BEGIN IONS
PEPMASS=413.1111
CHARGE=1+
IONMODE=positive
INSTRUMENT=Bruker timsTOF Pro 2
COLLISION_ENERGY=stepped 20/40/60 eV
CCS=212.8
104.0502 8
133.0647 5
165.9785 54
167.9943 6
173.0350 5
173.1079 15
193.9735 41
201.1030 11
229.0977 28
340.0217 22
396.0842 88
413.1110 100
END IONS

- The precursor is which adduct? [M+H]+
- Exact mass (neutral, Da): 412.1028
- Proposed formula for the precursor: C20H21N4O2S2+
- Which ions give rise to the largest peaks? 396.0842 C20H18N3O2S2+; 340.0217 C16H10N3O2S2+; 229.0977 C13H13N2O2+; 201.1030 C12H13N2O+; 193.9735 C8H4NOS2+; 173.1079 C11H13N2+; 165.9785 C7H4NS2+; 104.0502 C7H6N+
- The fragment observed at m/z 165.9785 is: C7H4NS2+
- Losses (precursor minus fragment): H3N (ammonia) to 396.0842
- Neutral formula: C20H20N4O2S2
- Degree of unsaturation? 13
- Substructures: amide; aniline nitrogen; benzene ring; piperidine; thiophene; thiazole
- Can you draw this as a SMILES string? NC(=O)c1ccc(NC(=O)c2cnc(-c3ccsc3)s2)cc1N1CCCCC1
- Which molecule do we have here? N-[4-carbamoyl-3-(piperidin-1-yl)phenyl]-2-(thiophen-3-yl)-1,3-thiazole-5-carboxamide
